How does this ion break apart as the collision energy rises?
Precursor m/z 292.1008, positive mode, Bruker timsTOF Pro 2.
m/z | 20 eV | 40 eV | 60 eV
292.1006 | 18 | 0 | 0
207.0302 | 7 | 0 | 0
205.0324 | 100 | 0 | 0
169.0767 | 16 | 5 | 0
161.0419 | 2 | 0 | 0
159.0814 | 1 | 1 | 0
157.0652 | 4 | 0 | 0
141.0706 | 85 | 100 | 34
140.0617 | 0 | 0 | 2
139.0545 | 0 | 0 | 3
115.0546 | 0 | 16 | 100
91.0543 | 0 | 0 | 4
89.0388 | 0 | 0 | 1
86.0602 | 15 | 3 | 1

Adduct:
[M+H]+
Write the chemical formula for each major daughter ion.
205.0324 C11H9O2S+; 141.0706 C11H9+; 86.0602 C4H8NO+
What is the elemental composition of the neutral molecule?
C15H17NO3S
Top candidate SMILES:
Cc1ccc2cc(S(=O)(=O)N3CCOCC3)ccc2c1
Which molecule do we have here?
4-[(6-methylnaphthalen-2-yl)sulfonyl]morpholine
